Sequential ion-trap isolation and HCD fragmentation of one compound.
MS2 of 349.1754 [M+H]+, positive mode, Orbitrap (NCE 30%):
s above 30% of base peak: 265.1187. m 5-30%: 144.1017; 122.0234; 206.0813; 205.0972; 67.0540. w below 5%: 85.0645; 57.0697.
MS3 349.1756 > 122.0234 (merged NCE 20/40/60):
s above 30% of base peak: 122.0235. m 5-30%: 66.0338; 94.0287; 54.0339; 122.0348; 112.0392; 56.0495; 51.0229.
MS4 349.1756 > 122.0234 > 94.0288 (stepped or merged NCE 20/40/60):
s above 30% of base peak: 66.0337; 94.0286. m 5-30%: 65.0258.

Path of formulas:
C18H25N2O5+ -(C12H21NO3)-> C6H4NO2+ -(CO)-> C5H4NO+
Suggest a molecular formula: C18H24N2O5
Proposed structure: N1(C(=O)c2ccc(OC3CCOCC3)nc2)CCCCC1C(=O)OC
